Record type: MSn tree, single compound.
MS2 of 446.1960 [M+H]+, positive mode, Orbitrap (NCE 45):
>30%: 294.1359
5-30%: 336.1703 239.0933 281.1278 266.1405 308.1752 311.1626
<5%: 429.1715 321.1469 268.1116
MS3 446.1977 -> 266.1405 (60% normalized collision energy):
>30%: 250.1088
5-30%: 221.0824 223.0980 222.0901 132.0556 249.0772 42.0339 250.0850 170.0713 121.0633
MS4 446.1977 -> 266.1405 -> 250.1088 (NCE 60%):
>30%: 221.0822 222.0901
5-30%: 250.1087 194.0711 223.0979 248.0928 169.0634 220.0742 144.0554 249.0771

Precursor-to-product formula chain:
C20H28N7O3S+ -(C5H12N2O3S)-> C15H16N5+ -(CH4)-> C14H12N5+
1. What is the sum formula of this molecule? C20H27N7O3S
2. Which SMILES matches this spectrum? CCS(=O)(=O)N1CCN(c2ccc(Nc3ncc(C(N)=O)c(NC4CC4)n3)cc2)CC1
3. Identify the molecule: Cerdulatinib
